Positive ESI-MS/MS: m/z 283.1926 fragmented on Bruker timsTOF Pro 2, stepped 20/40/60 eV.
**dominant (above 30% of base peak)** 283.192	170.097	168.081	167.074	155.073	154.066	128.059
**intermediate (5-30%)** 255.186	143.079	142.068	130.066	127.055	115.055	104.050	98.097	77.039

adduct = [M+H]+
formula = C17H22N4
precursor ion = C17H23N4+
fragments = 98.097 C6H12N+; 77.039 C6H5+
smiles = CC1CCCN1Cc1nnn(-c2ccccc2)c1C1CC1
